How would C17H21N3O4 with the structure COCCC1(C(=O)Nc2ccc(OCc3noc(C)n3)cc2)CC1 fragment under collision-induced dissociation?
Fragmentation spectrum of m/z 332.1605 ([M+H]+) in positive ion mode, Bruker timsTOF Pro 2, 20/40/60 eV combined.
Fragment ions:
300.135/100 (C16H18N3O3+)
127.076/58 (C7H11O2+)
85.065/33 (C5H9O+)
203.094/18 (C12H13NO2+)
95.050/8 (C6H7O+)
332.161/6 (C17H22N3O4+)
204.101/5
160.077/5 (C10H10NO+)
188.072/4 (C11H10NO2+)
204.077/3 (C10H10N3O2+)
147.067/3
146.098/3 (C10H12N+)
